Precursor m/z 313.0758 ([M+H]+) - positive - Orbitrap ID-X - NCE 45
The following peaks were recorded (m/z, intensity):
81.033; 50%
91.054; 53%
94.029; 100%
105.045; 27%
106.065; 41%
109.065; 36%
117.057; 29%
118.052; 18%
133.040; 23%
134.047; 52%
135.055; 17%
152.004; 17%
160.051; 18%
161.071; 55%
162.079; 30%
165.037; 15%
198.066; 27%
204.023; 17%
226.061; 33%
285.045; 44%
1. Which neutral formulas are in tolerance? C7H14ClFN8OS (+0.4 ppm), C11H15ClF2N2O4 (-1.0 ppm), C15H12N4O2S (+1.4 ppm), C7H13F5N4O2S (+1.9 ppm); 34 CHNOPSFCl formulas within 5 ppm
2. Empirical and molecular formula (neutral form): C15H12N4O2S
3. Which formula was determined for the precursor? C15H13N4O2S+
4. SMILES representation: CCOc1cccc(-c2nn3c(-c4ccco4)nnc3s2)c1
